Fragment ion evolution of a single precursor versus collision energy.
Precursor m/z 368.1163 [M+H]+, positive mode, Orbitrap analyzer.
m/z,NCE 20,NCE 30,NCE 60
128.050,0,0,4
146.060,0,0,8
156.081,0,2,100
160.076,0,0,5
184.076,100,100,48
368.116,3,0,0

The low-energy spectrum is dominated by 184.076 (C12H10NO+), the high-energy spectrum by 156.081 (C11H10N+).
Question: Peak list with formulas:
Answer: 184.076 C12H10NO+; 156.081 C11H10N+
Question: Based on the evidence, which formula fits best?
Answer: C20H18ClN3O2
Question: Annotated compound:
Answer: N-{[(4-chlorophenyl)carbamoyl]methyl}-3-(quinolin-2-yl)propanamide
Question: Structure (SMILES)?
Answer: O=C(CCc1ccc2ccccc2n1)NCC(=O)Nc1ccc(Cl)cc1
